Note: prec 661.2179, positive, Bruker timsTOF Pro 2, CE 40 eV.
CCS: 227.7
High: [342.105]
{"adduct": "[2M+Na]+", "neutral_mass": "319.1144", "formula": "C13H16F3N3O3"}
